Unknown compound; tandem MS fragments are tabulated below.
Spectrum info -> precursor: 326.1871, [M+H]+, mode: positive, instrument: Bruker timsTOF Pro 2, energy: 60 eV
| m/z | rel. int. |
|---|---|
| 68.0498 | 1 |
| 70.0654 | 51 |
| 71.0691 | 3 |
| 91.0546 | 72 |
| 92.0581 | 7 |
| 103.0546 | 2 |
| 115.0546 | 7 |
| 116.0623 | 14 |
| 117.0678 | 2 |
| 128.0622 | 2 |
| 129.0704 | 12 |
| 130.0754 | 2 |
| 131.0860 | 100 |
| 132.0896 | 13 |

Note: [M+H]+ assumed; M = 326.1871 - 1.0073 = 325.1798 Da.
How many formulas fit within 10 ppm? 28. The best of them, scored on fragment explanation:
C16H24FN3O3 -1.1 ppm, 98%
C19H23N3O2 +2.4 ppm, 98%
C16H27N3O2S -7.9 ppm, 98%
Coverage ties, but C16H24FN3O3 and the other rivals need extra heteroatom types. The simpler C19H23N3O2 is right (+2.4 ppm; RDBE 10).
My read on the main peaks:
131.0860 C10H11+, loss of C9H13N3O2
129.0704 C10H9+, loss of C9H15N3O2
116.0623 C9H8+, loss of C10H16N3O2
115.0546 C9H7+, loss of C10H17N3O2
91.0546 C7H7+, loss of C12H17N3O2; benzyl/tropylium
70.0654 C4H8N+, loss of C15H16N2O2; pyrrolinium (proline/pyrrolidine immonium)
The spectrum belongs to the C19H23N3O2 compound C1CCC(CC(=O)N2CCCC2c2noc(C)n2)c2ccccc21.
